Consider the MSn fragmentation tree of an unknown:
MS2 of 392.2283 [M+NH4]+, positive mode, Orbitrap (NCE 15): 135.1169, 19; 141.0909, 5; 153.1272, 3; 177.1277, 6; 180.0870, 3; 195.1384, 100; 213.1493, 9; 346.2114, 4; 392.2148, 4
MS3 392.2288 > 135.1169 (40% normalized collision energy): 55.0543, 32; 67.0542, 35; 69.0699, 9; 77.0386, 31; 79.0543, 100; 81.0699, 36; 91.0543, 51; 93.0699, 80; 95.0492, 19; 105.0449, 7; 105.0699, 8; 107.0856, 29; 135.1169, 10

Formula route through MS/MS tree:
C18H34NO8+ -(C8H19NO8)-> C10H15+
- State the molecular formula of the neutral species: C18H30O8
- What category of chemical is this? Fatty acyl glycosides
- Biosynthetic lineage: Fatty acids / Octadecanoids
- Please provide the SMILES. CCC=CCC1C(CC(=O)O)CCC1OC1OC(CO)C(O)C(O)C1O
- It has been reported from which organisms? Perilla frutescens
